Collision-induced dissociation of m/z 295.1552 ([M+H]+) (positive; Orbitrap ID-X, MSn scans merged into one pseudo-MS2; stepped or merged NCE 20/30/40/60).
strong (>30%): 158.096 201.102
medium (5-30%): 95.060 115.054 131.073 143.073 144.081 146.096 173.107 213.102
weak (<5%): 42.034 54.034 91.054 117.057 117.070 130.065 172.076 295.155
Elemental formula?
C17H18N4O
Major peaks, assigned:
201.102 C12H13N2O+; 173.107 C11H13N2+; 158.096 C11H12N+; 146.096 C10H12N+; 144.081 C10H10N+; 143.073 C10H9N+; 131.073 C9H9N+; 95.060 C5H7N2+
Can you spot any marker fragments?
130.065 = indolylmethyl (quinolinium)
Predicted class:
Organoheterocyclic compounds > Indoles and derivatives > N-alkylindoles
Connectivity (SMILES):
n1c[nH]c(C)c1CN1CCc2c(c3ccccc3n2C)C1=O
State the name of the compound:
alosetron
